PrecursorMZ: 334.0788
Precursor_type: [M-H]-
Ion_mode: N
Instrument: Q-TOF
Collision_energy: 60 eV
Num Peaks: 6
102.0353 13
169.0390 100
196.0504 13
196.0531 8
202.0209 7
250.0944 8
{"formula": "C16H18ClN3OS", "smiles": "O=C(c1c[nH]nc1-c1ccccc1Cl)N1CCC(CSC)C1"}
